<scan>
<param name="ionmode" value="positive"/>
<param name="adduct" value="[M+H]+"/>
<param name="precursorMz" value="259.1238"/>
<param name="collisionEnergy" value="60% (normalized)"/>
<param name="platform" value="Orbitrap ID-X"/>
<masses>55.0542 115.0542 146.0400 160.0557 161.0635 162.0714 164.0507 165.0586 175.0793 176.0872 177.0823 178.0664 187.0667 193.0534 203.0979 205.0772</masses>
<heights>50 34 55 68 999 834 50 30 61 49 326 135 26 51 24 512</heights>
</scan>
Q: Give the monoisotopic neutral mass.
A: 258.1168
Q: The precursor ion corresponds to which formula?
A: C15H16FN2O+
Q: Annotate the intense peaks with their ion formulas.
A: 205.0772 C11H10FN2O+; 177.0823 C10H10FN2+; 162.0714 C10H9FN+; 161.0635 C10H8FN+; 160.0557 C10H7FN+
Q: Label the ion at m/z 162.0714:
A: C10H9FN+
Q: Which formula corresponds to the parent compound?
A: C15H15FN2O
Q: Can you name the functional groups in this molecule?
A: amide; benzene ring; pyridine; aryl fluoride
Q: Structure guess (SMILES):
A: Cc1cc(C(=O)NCC2CC2)c2ccc(F)cc2n1
